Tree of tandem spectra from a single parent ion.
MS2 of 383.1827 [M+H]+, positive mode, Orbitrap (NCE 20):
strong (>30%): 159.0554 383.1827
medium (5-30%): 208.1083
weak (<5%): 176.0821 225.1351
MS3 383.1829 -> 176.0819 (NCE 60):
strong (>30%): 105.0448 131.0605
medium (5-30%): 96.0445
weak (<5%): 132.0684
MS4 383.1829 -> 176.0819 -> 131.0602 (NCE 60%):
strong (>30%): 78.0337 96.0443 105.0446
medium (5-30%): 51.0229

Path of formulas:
C19H23N6O3+ -(C10H13N3O2)-> C9H10N3O+ -(CH3NO)-> C8H7N2+
Question: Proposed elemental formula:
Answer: C19H22N6O3
Question: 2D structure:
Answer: Cn1c(N2CCC(NC(=O)Cc3cn4ccccc4n3)C2)cc(=O)n(C)c1=O
